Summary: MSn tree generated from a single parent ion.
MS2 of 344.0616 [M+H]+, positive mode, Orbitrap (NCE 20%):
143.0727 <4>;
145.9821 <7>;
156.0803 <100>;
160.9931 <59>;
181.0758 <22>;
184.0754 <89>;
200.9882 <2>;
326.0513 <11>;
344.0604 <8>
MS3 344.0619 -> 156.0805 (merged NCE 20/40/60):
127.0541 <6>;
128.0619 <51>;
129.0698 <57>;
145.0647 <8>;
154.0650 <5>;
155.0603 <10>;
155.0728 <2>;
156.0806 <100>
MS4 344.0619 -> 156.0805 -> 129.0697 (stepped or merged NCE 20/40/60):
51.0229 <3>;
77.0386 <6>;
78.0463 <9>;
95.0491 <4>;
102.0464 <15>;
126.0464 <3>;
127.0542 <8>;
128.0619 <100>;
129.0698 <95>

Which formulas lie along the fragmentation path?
C17H15ClN3OS+ -(C6H5ClN2OS)-> C11H10N+ -(CHN)-> C10H9+
{"formula": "C17H14ClN3OS", "smiles": "O=C(CNc1cccc2ccccc12)NN=Cc1ccc(Cl)s1"}
